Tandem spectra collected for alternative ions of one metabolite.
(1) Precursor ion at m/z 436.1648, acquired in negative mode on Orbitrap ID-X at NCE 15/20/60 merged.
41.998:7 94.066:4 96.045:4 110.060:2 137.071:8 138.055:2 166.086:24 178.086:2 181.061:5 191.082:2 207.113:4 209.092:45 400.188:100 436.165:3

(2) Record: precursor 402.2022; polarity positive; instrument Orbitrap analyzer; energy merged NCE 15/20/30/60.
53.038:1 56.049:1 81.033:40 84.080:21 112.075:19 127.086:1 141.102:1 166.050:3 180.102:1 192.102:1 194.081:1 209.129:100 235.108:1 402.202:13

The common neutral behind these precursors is 401.1954 from 436.1648 as [M+Cl]-; 401.1949 from 402.2022 as [M+H]+.
Formula	C21H27N3O5
Fragments	from the [M+Cl]- precursor, 400.188 C21H26N3O5-; 96.045 C5H6NO-; 94.066 C6H8N-; 41.998 CNO-
Name	ETHYL 5-(3-{[(FURAN-2-YL)METHYL]CARBAMOYL}PIPERIDINE-1-CARBONYL)-2,4-DIMETHYL-1H-PYRROLE-3-CARBOXYLATE
Smiles	C1CCN(C(=O)c2[nH]c(C)c(C(=O)OCC)c2C)CC1C(=O)NCc1ccco1
